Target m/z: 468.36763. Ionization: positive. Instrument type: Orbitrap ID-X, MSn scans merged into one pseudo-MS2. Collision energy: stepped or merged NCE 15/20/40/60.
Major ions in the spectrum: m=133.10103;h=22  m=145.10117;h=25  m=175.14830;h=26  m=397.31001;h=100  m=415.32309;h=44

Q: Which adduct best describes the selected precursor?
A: [M+NH4]+
Q: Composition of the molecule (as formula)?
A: C27H46O5
Q: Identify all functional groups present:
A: carboxylic acid, alcohol, steroid-type tetracycle
Q: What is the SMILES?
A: C1C2C(C(O)C(CC)C3CC(O)CCC32C)C2CCC(C(C)CC(C)C(=O)O)C2(C)C1O
